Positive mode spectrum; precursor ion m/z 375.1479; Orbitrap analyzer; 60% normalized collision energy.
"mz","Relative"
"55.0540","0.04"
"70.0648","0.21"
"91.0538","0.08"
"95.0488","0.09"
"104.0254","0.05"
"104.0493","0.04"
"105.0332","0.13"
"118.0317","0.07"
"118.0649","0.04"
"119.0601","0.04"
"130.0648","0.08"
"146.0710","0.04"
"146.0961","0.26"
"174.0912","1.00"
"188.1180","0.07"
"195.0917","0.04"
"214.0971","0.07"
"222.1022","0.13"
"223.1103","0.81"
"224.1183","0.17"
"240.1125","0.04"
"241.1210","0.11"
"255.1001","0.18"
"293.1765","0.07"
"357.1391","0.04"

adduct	[M+H]+
candidate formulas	C16H24F2N4S2 (-1.1 ppm), C14H27FO8S (-1.2 ppm), C18H22N4O3S (-1.7 ppm), C19H23N2O4P (+2.9 ppm); 53 CHNOPSFCl formulas within 5 ppm
formula	C18H22N4O3S
fragments	224.1183 C14H14N3+, 105.0332 C7H5O+, 70.0648 C4H8N+
diagnostic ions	105.0332 = benzoyl; 70.0648 = pyrrolinium (proline/pyrrolidine immonium)
smiles	Cc1c(NC(=O)c2ccc(S(=O)(=O)N3CCCC3)cc2)n[nH]c1C1CC1
